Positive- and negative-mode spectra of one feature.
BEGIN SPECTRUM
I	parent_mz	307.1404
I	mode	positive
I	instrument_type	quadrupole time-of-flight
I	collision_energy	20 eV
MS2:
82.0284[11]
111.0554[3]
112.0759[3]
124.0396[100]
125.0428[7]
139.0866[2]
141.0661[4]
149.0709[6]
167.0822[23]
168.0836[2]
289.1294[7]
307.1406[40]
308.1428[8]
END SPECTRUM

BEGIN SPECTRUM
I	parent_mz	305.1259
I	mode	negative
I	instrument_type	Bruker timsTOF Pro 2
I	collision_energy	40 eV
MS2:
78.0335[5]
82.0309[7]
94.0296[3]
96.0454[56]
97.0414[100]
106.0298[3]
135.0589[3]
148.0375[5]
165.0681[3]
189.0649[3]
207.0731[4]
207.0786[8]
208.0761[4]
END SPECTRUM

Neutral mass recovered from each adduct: 306.1331 from 307.1404 as [M+H]+; 306.1332 from 305.1259 as [M-H]-.
formula: C14H18N4O4
fragments: from the [M+H]+ precursor, 289.1294 C14H17N4O3+; 167.0822 C8H11N2O2+; 149.0709 C8H9N2O+; 124.0396 C6H6NO2+; 82.0284 C4H4NO+
smiles: Cc1noc(C)c1C(=O)NC1COCC1Oc1cnn(C)c1
